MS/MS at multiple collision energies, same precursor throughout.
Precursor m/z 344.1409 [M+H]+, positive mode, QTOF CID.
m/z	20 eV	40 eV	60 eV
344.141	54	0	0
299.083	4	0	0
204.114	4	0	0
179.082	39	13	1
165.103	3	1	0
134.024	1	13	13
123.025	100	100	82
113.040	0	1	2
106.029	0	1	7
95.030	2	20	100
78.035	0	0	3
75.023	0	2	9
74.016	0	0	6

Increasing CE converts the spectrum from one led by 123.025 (C7H4FO+) to one led by 95.030 (C6H4F+).
1. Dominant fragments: 123.025 C7H4FO+, 95.030 C6H4F+
2. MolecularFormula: C18H18FN3O3
3. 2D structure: CN(C)C(=O)c1ncoc1C1C2CC1N(C(=O)c1ccc(F)cc1)C2
